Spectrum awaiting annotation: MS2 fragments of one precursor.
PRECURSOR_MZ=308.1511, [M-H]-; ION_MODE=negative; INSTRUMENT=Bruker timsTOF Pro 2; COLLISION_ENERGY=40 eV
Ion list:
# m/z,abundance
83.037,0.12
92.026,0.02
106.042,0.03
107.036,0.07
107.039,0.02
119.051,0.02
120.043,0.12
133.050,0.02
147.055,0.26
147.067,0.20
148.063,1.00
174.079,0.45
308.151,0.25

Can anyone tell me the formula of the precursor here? C17H18N5O-. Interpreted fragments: 174.079 C8H8N5-; 148.063 C6H6N5-; 147.067 C7H7N4-. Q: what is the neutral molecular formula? C17H19N5O. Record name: 5-methyl-N-(2-phenyloxan-4-yl)-[1,2,4]triazolo[1,5-a]pyrimidin-7-amine. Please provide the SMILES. Cc1cc(NC2CCOC(c3ccccc3)C2)n2ncnc2n1.
